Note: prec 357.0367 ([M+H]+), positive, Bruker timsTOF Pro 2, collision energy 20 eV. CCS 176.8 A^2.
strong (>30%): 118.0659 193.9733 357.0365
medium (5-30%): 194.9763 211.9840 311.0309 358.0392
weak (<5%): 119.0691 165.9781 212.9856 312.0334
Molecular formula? C17H12N2O3S2. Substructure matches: carboxylic acid, amide, benzene ring, thiophene, thiazole. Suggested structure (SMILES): O=C(O)C1CN(C(=O)c2csc(-c3ccsc3)n2)c2ccccc21.
